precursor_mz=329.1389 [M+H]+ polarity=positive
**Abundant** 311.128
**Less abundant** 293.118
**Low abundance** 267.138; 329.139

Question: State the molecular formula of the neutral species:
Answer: C19H20O5
Question: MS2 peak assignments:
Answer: 311.128 C19H19O4+; 293.118 C19H17O3+; 267.138 C18H19O2+
Question: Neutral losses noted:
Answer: H2O (water) to 311.128, H4O2 (two waters) to 293.118
Question: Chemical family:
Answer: Benzenoids > Tetralins
Question: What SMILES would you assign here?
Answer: CC1CC(=O)C2=C(CCC3(O)C2C(=O)c2cccc(O)c2C3O)C1
Question: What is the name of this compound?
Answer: Panglimycin C
Question: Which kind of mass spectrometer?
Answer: Orbitrap ID-X
Question: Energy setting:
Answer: NCE 20%
